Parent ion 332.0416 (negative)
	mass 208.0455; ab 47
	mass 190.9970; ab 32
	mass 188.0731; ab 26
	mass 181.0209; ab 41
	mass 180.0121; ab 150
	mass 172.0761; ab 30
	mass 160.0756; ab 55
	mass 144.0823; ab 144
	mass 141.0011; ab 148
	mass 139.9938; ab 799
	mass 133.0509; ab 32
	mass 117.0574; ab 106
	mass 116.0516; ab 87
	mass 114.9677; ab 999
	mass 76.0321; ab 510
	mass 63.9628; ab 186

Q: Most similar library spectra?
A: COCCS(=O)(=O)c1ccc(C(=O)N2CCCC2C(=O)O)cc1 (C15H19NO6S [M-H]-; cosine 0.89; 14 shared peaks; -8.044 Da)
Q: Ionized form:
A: [M-H]-
Q: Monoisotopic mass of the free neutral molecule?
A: 333.0482
Q: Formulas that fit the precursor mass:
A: C13H13F2NO5S (+1.9 ppm), C10H21Cl2N3OS2 (-4.3 ppm), C17H5F2N5O (+8.0 ppm); 86 CHNOPSFCl formulas within 10 ppm
Q: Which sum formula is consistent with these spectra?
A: C13H13F2NO5S
Q: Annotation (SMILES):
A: O=C(O)C1CCCN1C(=O)c1ccc(S(=O)(=O)C(F)F)cc1
Q: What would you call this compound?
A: (2S)-1-(4-difluoromethanesulfonylbenzoyl)pyrrolidine-2-carboxylic acid
Q: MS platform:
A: Bruker timsTOF Pro 2
Q: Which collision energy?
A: 60 eV
Q: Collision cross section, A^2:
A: 168.2
